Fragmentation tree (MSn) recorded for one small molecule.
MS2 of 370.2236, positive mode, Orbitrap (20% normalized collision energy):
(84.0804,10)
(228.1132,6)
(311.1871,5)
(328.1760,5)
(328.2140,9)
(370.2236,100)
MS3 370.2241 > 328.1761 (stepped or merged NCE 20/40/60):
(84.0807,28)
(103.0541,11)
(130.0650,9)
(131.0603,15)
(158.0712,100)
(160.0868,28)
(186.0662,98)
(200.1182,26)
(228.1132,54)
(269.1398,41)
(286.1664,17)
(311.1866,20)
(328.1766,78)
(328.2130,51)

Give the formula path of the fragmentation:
C20H28N5O2+ -(C3H6)-> C17H22N5O2+
ADDUCT: [M+H]+
FORMULA: C20H27N5O2
SMILES: CC(=O)NC1CCCN(C(=O)c2cc(C3CC3)nc3c2cnn3C(C)C)C1
